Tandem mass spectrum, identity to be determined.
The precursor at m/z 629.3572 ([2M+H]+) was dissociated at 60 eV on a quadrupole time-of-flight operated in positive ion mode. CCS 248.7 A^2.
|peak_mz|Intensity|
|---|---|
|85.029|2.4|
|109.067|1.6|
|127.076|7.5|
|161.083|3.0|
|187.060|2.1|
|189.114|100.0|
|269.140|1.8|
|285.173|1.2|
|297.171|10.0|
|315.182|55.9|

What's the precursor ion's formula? C34H45N8O4+
Identify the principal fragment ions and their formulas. 315.182 C17H23N4O2+; 297.171 C17H21N4O+; 189.114 C10H13N4+
Assigned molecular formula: C17H22N4O2
Contained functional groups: amide; benzene ring
2D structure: O=C(CCC1CCCO1)Nc1cccc(-c2nncn2CC)c1
